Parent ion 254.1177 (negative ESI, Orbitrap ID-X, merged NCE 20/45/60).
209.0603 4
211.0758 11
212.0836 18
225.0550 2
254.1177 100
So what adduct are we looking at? [M-H]-. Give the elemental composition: C16H17NO2. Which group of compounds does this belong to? Organoheterocyclic compounds > Benzazepines. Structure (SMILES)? Oc1cc2c(cc1O)C(c1ccccc1)CNCC2.
